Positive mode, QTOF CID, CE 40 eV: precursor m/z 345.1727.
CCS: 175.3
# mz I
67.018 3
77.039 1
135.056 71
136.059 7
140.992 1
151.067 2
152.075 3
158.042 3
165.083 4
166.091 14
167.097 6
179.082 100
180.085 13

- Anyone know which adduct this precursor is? [M+H]+
- Possible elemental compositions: C18H21FN4O2 (+1.7 ppm), C16H26FN2O3P (-3.1 ppm), C14H27ClF2N2O3 (-7.0 ppm), C18H26F2O2S (+9.5 ppm); 54 CHNOPSFCl formulas within 10 ppm
- Formula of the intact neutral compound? C18H21FN4O2
- Which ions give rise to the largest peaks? 179.082 C9H11N2O2+, 166.091 C9H11FN2+, 165.083 C9H10FN2+, 152.075 C8H9FN2+
- Rings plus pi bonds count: 10
- What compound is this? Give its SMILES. CC1Cc2c(C(=O)N3CCN(C)c4cc(F)ccc43)n[nH]c2C(C)O1
